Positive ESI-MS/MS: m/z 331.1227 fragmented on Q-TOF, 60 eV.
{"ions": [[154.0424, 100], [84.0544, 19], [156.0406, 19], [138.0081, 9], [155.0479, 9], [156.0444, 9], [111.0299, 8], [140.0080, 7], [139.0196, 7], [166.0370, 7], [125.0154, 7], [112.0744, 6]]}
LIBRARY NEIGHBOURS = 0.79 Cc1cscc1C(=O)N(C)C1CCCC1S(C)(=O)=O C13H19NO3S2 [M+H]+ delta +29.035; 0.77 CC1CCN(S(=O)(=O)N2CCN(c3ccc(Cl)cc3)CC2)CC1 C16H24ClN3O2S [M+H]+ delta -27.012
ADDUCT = [M+H]+
CANDIDATE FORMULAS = C21H15FN2O (-4.3 ppm), C15H23ClN2O2S (-4.4 ppm), C15H22O6S (+5.2 ppm), C9H21ClFN6O2P (+5.5 ppm), C12H20F2O8 (+8.5 ppm); 67 CHNOPSFCl formulas within 10 ppm
FORMULA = C15H23ClN2O2S
SMILES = CC(C)S(=O)(=O)CCN1CCN(c2ccc(Cl)cc2)CC1
